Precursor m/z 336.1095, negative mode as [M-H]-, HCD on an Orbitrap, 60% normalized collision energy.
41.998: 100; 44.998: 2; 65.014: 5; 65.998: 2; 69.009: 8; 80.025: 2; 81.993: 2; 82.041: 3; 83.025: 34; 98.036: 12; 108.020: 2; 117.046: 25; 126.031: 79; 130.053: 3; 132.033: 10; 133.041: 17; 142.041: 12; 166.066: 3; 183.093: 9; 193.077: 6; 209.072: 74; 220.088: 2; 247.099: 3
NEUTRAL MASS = 337.1175
FORMULA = C17H15N5O3
FRAGMENTS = 209.072 C13H9N2O-; 126.031 C4H4N3O2-; 117.046 C7H5N2-; 83.025 C3H3N2O-; 41.998 CNO-
SMILES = Nc1c(C(=O)Nc2ccccc2Nc2ccccc2)[nH]c(=O)[nH]c1=O
NAME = 5-amino-2,6-dioxo-N-[2-(phenylamino)phenyl]-1,2,3,6-tetrahydropyrimidine-4-carboxamide
